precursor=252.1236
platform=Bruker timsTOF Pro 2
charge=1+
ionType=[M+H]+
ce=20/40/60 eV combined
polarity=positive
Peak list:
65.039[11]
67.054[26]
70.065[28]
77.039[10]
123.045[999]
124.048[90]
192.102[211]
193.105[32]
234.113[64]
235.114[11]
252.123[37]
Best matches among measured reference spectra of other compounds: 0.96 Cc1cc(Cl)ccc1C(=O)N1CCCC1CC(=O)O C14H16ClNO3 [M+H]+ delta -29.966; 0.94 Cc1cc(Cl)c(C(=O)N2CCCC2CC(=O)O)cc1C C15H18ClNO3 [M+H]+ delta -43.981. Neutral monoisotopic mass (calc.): 251.1158. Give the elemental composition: C13H17NO4. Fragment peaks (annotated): 234.113 C13H16NO3+; 192.102 C11H14NO2+; 123.045 C7H7O2+. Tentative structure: Cc1cc(C)c(C(=O)N2CCCC2CC(=O)O)o1.
